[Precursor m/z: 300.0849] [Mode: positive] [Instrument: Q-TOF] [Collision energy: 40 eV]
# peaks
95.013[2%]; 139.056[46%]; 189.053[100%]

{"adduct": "[M+H]+", "neutral_mass": "299.0769", "formula": "C14H12F3NO3", "rdbe": "8", "smiles": "COc1ccc(C(NC(=O)c2ccco2)C(F)(F)F)cc1"}
